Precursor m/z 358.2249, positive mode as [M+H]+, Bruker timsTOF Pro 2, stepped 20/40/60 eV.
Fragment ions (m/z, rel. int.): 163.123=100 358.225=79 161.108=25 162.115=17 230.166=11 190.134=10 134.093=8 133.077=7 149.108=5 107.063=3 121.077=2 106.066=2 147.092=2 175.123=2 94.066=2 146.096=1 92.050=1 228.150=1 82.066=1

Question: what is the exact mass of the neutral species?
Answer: 357.2165
Question: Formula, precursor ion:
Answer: C19H28N5O2+
Question: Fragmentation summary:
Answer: 230.166 C14H20N3+, 190.134 C11H16N3+, 163.123 C10H15N2+, 162.115 C10H14N2+, 161.108 C10H13N2+
Question: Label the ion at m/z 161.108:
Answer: C10H13N2+
Question: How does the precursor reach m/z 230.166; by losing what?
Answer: C5H8N2O2
Question: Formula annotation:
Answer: C19H27N5O2
Question: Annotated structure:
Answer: CCn1cc(OC2CN(Cc3ccc(N4CCCC4)nc3)CC2O)cn1
